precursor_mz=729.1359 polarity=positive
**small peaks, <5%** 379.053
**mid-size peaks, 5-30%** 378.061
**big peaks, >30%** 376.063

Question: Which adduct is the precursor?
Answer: [2M+Na]+
Question: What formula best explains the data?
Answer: C19H15NO4S
Question: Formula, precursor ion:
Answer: C38H30N2NaO8S2+
Question: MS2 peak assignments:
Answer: 376.063 C19H15NNaO4S+
Question: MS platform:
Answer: Bruker timsTOF Pro 2
Question: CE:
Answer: 20 eV
Question: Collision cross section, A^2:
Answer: 245.0
